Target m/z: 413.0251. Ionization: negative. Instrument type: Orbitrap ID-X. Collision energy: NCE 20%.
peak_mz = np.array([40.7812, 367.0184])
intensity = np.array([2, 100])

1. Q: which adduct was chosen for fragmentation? [M+HCOO]-
2. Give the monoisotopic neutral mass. 368.0273
3. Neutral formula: C17H13BrN4O
4. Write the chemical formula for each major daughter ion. 367.0184 C17H12BrN4O-
5. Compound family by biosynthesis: Alkaloids / Anthranilic acid alkaloids / Acridone alkaloids
6. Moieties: amide, aniline nitrogen, benzene ring, pyrimidine, aryl bromide
7. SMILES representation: c1nc(Nc2cccc(Br)c2)c2cc(NC(=O)C=C)ccc2n1
8. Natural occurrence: Homo sapiens
